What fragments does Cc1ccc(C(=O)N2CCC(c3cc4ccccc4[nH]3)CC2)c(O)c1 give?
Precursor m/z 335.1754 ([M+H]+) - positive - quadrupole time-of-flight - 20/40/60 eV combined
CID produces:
strong (>30%): 135.0444 201.1391
medium (5-30%): 77.0381 79.0538 84.0805 106.0649 107.0492 184.1127 335.1760
CCS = 180.4
